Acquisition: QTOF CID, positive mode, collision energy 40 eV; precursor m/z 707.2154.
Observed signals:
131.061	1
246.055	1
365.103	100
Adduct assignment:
[2M+Na]+
Candidate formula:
C17H15FN4O3
Which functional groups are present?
ester; methoxy; benzene ring; aryl fluoride
Title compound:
(1-phenyl-1H-1,2,3,4-tetrazol-5-yl)methyl 2-(3-fluoro-4-methoxyphenyl)acetate
Putative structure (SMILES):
COc1ccc(CC(=O)OCc2nnnn2-c2ccccc2)cc1F
